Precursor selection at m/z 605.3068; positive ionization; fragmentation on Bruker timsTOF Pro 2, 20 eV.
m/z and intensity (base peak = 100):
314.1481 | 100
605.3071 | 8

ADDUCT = [2M+Na]+
FORMULA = C15H21N3O3
